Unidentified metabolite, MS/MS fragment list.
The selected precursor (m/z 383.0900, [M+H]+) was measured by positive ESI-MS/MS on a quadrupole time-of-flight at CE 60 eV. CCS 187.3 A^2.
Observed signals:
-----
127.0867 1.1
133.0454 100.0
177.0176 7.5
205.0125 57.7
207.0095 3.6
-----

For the [M+H]+ case the neutral comes to 383.0900 - 1.0073 = 382.0827 Da.
Formula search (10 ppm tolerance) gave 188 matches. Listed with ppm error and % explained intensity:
C17H11FN6O4 +0.4 ppm, 100%
C9H12F6N6O4 +0.8 ppm, 100%
C17H19FN2O3S2 +1.6 ppm, 100%
Explained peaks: C17H19FN2O3S2 ties C17H11FN6O4. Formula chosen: C17H19FN2O3S2 (+1.6 ppm, RDBE 9).
Observed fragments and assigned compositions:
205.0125 C11H6FOS+, loss of C6H14N2O2S
177.0176 C10H6FS+, loss of C7H14N2O3S
Bond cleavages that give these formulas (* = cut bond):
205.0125 *C(=O)c1ccc(-c2ccccc2F)s1
177.0176 *c1ccc(-c2ccccc2F)s1
ID: CS(=O)(=O)NC1CCCN(C(=O)c2ccc(-c3ccccc3F)s2)C1  FORMULA: C17H19FN2O3S2
